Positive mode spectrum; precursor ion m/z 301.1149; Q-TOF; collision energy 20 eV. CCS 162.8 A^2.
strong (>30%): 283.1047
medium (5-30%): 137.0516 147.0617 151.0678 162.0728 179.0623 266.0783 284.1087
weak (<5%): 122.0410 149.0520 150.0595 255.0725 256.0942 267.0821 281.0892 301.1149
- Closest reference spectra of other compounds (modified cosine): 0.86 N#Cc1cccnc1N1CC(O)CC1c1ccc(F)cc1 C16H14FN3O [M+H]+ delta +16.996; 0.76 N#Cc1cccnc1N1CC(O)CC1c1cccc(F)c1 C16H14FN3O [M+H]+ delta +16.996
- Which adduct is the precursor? [M+H]+
- Determine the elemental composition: C17H14F2N2O
- Write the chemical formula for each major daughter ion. 283.1047 C17H13F2N2+; 266.0783 C17H10F2N+; 256.0942 C16H12F2N+; 179.0623 C9H8FN2O+
- What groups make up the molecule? alcohol, aniline nitrogen, nitrile, benzene ring, pyrrolidine, aryl fluoride
- Deduced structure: N#Cc1c(F)cccc1N1CC(O)CC1c1cccc(F)c1
- Can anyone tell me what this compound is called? 2-fluoro-6-[2-(3-fluorophenyl)-4-hydroxypyrrolidin-1-yl]benzonitrile
